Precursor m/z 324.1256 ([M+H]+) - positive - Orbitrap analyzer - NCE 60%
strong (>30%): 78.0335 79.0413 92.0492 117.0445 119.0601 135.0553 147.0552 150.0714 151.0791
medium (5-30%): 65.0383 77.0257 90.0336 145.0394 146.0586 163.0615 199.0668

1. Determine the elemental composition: C17H14FN5O
2. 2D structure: O=C(c1cncc(-n2ccnn2)c1)N1CCCc2ccc(F)cc21
